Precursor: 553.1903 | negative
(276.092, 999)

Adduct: [2M-H]-
Formula: C11H19NO5S
Instrument: Bruker timsTOF Pro 2
Collision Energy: 20 eV
Ccs: 234.2
